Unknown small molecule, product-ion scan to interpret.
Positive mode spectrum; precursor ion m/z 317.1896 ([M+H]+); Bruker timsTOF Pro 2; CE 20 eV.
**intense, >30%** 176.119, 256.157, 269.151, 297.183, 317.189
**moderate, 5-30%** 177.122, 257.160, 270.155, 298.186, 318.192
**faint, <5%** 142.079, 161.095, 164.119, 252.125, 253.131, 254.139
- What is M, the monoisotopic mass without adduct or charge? 316.1812
- Deduce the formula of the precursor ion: C16H22FN6+
- Provide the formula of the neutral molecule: C16H21FN6
- What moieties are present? aniline nitrogen; pyrrolidine; pyrimidine; aryl fluoride
- SMILES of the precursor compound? Cc1nc(C)c(F)c(N2CCCC2c2ccc(N(C)C)nn2)n1
